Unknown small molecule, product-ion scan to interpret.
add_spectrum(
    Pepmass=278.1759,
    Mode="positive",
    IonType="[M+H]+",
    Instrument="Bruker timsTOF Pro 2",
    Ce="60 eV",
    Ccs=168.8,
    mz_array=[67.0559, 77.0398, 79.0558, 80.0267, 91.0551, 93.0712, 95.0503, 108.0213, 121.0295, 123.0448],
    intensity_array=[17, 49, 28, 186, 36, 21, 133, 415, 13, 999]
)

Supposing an [M+H]+ ion, M works out to 278.1759 - 1.0073 = 277.1686 Da.
The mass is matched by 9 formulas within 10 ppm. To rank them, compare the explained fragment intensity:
C13H24FNO4 -1.1 ppm, 100%
C16H23NO3 +3.0 ppm, 100%
C9H23N7OS +0.5 ppm, 96%
Equal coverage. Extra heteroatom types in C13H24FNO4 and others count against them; C16H23NO3 stands (+3.0 ppm, RDBE 6).
Main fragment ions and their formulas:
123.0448 C7H7O2+, loss of C9H17NO
108.0213 C6H4O2+, loss of C10H20NO
95.0503 C6H7O+, loss of C10H17NO2
91.0551 C7H7+, loss of C9H17NO3
80.0267 C5H4O+, loss of C11H20NO2
77.0398 C6H5+, loss of C10H19NO3
Pieces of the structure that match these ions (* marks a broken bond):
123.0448 *C(=O)c1ccoc1CC
108.0213 *Cc1occc1C(*)=O
95.0503 *c1ccoc1CC
80.0267 *Cc1occc1*
The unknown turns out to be 1-(2-ethylfuran-3-carbonyl)-3-(oxan-4-yl)pyrrolidine; its formula is C16H23NO3 and its SMILES is CCc1occc1C(=O)N1CCC(C2CCOCC2)C1.
